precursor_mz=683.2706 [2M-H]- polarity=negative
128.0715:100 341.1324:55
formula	C16H20F2N2O4
fragments	341.1324 C16H19F2N2O4-; 128.0715 C6H10NO2-
groups	carboxylic acid, urea, benzene ring, piperidine
smiles	O=C(O)C1CCCN(C(=O)NCCc2ccccc2OC(F)F)C1
instrument	Bruker timsTOF Pro 2
collision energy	40 eV
ccs	253.2
